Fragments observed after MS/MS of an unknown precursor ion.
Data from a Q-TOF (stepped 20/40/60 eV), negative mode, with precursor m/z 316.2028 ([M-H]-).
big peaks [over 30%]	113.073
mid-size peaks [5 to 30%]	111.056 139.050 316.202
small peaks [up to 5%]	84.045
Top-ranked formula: C18H27N3O2. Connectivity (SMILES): C(=O)(NCC1CCC(=O)N1)NC(c1ccccc1)C(CC)CC. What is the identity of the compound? 1-(2-ethyl-1-phenylbutyl)-3-[(5-oxopyrrolidin-2-yl)methyl]urea.
